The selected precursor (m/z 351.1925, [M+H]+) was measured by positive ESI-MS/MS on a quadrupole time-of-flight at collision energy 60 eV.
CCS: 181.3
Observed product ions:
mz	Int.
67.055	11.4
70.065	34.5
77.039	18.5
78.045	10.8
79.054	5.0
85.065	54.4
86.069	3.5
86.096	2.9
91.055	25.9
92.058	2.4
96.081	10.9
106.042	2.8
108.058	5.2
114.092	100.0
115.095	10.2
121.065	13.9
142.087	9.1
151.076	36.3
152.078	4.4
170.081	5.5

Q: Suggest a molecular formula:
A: C18H26N2O5
Q: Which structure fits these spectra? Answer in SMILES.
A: COc1cc(CN(C)C(=O)CN2CCCCC(O)C2=O)cc(OC)c1
Q: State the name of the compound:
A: N-[(3,5-dimethoxyphenyl)methyl]-2-(3-hydroxy-2-oxoazepan-1-yl)-N-methylacetamide
